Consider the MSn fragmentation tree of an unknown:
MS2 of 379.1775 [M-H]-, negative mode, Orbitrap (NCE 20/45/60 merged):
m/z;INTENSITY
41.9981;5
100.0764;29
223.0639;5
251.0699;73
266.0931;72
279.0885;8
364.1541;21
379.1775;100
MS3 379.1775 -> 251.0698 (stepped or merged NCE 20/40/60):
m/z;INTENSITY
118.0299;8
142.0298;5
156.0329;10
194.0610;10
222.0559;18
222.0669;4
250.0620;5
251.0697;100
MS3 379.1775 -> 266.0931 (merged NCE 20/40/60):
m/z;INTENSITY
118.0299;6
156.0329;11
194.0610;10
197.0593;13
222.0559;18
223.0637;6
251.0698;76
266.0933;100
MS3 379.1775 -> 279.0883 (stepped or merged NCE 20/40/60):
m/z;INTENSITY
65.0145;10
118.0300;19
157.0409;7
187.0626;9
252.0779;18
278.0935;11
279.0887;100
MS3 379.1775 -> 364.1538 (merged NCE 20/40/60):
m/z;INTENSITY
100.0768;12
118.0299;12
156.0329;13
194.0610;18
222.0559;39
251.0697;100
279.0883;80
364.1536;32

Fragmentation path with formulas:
C21H23N4O3- -(C7H14NO)-> C14H9N3O2-
C21H23N4O3- -(C6H11NO)-> C15H12N3O2-
C21H23N4O3- -(C6H12O)-> C15H11N4O2-
C21H23N4O3- -(CH3)-> C20H20N4O3-
Formula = C21H24N4O3
Smiles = COc1ccc(-c2cc3nc4c(c(=O)n3[nH]2)CN(C(=O)CC(C)C)CC4)cc1
